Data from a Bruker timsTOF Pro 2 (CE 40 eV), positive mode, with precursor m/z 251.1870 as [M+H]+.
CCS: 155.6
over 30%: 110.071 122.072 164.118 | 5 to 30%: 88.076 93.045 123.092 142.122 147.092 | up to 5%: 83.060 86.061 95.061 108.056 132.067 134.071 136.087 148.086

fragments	164.118 C9H14N3+; 147.092 C9H11N2+; 142.122 C8H16NO+; 123.092 C7H11N2+; 122.072 C6H8N3+; 110.071 C5H8N3+; 93.045 C5H5N2+; 88.076 C4H10NO+
neutral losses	C4H9NO (morpholine) to 164.118
formula	C13H22N4O
groups	tertiary amine; aniline nitrogen; morpholine; pyrimidine
smiles	Cc1cnc(NCC(C)(C)N2CCOCC2)nc1
